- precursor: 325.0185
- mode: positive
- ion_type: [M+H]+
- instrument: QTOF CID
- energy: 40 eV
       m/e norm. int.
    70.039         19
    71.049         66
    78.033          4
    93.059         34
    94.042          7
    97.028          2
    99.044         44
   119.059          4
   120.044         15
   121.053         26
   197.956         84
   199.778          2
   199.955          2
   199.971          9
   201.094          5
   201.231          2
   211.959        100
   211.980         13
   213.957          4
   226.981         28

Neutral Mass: 324.0110
Precursor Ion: C13H14BrN2O3+
Fragments: 226.981 C8H8BrN2O+, 211.959 C7H5BrN2O+, 71.049 C4H7O+
Formula: C13H13BrN2O3
Rdbe: 8
Groups: methoxy; benzene ring; aryl bromide
Smiles: COc1ccc(Br)cc1-c1noc(C2CCOC2)n1
